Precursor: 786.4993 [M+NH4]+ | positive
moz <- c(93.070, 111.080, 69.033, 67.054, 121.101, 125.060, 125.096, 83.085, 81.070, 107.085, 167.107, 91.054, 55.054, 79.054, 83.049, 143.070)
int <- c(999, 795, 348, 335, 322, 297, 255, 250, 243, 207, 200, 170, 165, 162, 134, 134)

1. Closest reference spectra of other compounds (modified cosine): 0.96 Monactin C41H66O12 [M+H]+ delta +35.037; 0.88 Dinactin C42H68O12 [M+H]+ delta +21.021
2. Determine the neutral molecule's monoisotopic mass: 768.4660
3. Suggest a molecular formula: C41H68O13
4. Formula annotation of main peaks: 121.101 C9H13+; 111.080 C7H11O+; 93.070 C7H9+; 69.033 C4H5O+; 67.054 C5H7+
5. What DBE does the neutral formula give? 8
6. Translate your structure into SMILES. CC(CC1CCC(C(C)C(=O)OC(C)CC2CCC(C(C)C(=O)OC(C)CC3CCC(C(C)C(=O)O)O3)O2)O1)OC(=O)C(C)C1CCC(CC(O)CC)O1
7. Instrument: Orbitrap ID-X
8. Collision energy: 60% (normalized)
